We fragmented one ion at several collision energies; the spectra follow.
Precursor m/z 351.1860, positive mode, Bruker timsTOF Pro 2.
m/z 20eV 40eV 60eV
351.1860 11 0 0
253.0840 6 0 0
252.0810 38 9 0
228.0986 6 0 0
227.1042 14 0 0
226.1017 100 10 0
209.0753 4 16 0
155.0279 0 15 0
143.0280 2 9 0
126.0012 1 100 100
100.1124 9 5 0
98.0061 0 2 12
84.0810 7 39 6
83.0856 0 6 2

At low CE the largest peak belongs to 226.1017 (C10H16N3OS+); by high CE, 126.0012 (C5H4NOS+) is largest.
Adduct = [M+H]+
Fragments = 252.0810 C11H14N3O2S+; 226.1017 C10H16N3OS+; 209.0753 C10H13N2OS+; 155.0279 C6H7N2OS+; 126.0012 C5H4NOS+; 98.0061 C4H4NS+; 84.0810 C5H10N+
Formula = C17H26N4O2S
Smiles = Cc1nc(C(=O)N2CCC(NC(=O)NC3CCCCC3)CC2)cs1
